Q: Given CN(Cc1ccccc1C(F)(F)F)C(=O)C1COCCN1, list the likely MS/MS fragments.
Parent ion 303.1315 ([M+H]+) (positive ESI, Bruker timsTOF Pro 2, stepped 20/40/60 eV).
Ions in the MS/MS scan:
strong (>30%): 86.0606 [C4H8NO+] 159.0419 [C8H6F3+] 190.0843 [C9H11F3N+]
medium (5-30%): 109.0451 [C7H6F+] 150.0718 [C9H9FN+] 303.1319 [C14H18F3N2O2+]
weak (<5%): 170.0779 [C9H10F2N+]
CCS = 163.0
